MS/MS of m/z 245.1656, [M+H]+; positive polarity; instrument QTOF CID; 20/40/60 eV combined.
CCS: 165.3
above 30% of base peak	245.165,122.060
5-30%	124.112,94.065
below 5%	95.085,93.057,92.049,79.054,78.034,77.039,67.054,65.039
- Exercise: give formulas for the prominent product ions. 124.112 C8H14N+, 122.060 C7H8NO+, 94.065 C6H8N+
- Loss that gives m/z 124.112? C7H7NO
- Formula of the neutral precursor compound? C15H20N2O
- What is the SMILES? Cc1cncc(C(=O)N2CC3CCCCC3C2)c1
